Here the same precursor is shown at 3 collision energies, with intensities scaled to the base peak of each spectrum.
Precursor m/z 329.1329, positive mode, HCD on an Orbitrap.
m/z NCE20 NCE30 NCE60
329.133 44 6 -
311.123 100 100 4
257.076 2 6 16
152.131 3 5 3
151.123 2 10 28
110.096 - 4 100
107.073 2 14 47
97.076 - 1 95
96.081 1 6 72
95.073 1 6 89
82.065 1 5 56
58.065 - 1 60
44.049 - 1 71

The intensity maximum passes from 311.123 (C15H20FN2O2S+) at low energy to 110.096 (C7H12N+) at high energy.
adduct	[M+H]+
formula	C15H21FN2O3S
smiles	O=S(=O)(c1cccc(F)c1)N1CCN(CC(O)C2CC2)CC1
